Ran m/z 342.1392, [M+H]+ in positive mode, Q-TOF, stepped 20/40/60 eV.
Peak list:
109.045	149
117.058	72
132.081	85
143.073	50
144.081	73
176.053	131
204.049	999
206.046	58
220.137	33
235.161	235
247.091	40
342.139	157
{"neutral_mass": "341.1310", "precursor_ion": "C17H20N5OS+", "fragments": "247.091 C13H15N2OS+; 204.049 C11H10NOS+; 176.053 C10H10NS+", "formula": "C17H19N5OS", "rdbe": "11", "groups": "amide, aniline nitrogen, pyridine, thiophene", "smiles": "C(=O)(NCCNc1cnccn1)c1sc2nc(C)cc(C)c2c1C"}
